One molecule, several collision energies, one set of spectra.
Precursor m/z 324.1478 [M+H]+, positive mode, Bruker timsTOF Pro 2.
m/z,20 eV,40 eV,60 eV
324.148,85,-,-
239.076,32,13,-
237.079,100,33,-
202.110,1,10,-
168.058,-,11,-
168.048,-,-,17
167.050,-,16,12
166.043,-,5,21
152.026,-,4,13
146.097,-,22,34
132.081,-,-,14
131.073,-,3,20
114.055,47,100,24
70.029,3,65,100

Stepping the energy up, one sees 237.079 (C12H14ClN2O+) lose its lead to 70.029 (C3H4NO+).
{"formula": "C16H22ClN3O2", "smiles": "Cc1ccc(N2CCN(C(=O)N3CCOCC3)CC2)cc1Cl", "name": "4-[4-(3-chloro-4-methylphenyl)piperazine-1-carbonyl]morpholine"}
